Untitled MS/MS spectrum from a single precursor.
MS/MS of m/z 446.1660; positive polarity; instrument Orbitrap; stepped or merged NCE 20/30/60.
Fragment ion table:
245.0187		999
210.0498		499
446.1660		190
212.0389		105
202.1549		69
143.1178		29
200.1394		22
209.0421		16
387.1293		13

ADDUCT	[M+H]+
FORMULA	C23H28ClN3O2S
SMILES	NC(=O)CCN1CCN(CCOC2Cc3cc(Cl)ccc3Sc3ccccc32)CC1
